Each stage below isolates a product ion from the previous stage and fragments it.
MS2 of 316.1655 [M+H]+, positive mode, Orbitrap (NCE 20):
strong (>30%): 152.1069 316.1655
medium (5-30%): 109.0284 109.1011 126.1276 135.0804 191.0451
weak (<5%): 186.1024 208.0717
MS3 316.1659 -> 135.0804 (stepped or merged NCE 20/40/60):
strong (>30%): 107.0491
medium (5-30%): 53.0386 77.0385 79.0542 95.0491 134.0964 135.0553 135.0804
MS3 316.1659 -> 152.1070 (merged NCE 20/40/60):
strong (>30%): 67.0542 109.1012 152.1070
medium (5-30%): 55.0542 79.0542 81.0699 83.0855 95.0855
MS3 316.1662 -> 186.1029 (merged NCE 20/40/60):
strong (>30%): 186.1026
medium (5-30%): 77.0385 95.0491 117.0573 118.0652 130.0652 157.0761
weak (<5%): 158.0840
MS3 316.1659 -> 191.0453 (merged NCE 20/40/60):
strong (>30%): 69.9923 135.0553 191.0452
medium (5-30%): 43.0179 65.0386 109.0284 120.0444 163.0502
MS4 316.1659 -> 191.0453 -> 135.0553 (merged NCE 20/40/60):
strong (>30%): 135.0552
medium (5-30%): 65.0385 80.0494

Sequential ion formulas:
C17H22N3O3+ -(C8H11N3O2)-> C9H11O+
C17H22N3O3+ -(C8H8N2O2)-> C9H14NO+
C17H22N3O3+ -(C6H10O3)-> C11H12N3+
C17H22N3O3+ -(C8H15N)-> C9H7N2O3+ -(C2O2)-> C7H7N2O+
FORMULA	C17H21N3O3
SMILES	Cc1occc1-c1cc(NC(=O)N2CC3CCCCC3C2)no1
